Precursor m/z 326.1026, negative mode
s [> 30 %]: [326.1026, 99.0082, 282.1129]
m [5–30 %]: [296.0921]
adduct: [M-H]-
neutral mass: 327.1107
formula: C18H17NO5
rdbe: 11
class: Benzene and substituted derivatives / Diphenylethers
name: 1-[4-(2-methoxyphenoxy)phenyl]-5-oxopyrrolidine-3-carboxylic acid
smiles: COc1ccccc1Oc1ccc(N2CC(C(=O)O)CC2=O)cc1
instrument: Orbitrap ID-X
collision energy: 20% (normalized)
